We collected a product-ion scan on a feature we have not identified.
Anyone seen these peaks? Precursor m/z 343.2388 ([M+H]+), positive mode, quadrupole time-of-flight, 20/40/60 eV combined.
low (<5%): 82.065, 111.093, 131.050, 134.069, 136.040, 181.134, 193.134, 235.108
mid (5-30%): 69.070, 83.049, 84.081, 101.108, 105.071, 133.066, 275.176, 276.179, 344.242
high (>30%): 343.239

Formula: C21H30N2O2
Smiles: C(C(=O)NC1CCN(CC=C(C)C)CC1)C1CCOc2ccccc21
